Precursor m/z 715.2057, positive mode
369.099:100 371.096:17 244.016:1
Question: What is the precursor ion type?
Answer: [2M+Na]+
Question: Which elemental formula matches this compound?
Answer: C18H19ClN2O3
Question: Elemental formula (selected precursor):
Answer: C36H38Cl2N4NaO6+
Question: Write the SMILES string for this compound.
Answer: Cc1ccc2cc(Cl)cc(C(=O)N3CC(C(=O)O)CCC3C)c2n1
Question: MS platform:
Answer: Bruker timsTOF Pro 2
Question: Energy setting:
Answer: 20/40/60 eV combined
Question: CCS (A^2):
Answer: 256.5
